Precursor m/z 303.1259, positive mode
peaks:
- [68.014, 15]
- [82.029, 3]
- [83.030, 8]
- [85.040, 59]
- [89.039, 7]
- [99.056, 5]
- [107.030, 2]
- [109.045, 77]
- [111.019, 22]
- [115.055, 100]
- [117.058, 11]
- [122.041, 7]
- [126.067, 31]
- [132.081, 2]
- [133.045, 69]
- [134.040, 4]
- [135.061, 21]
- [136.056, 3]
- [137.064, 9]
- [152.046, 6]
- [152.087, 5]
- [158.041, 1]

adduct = [M+H]+
candidate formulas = C14H22O5S (-0.6 ppm), C15H15FN4O2 (+2.4 ppm), C16H24Cl2O (-5.9 ppm), C8H12F2N10O (+7.5 ppm), C10H13F3N8 (-9.6 ppm); 42 CHNOPSFCl formulas within 10 ppm
formula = C15H15FN4O2
precursor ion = C15H16FN4O2+
groups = methoxy; urea; benzene ring; pyrimidine; aryl fluoride
smiles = COc1cc(NC(=O)NC2(c3ccccc3F)CC2)ncn1
instrument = Bruker timsTOF Pro 2
collision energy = 60 eV
ccs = 166.2
